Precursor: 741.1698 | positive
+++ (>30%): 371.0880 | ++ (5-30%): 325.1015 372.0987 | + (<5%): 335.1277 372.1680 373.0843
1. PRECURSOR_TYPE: [2M+H]+
2. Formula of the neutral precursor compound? C16H16F2N2O4S
3. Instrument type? Bruker timsTOF Pro 2
4. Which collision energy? 20 eV
5. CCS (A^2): 252.8
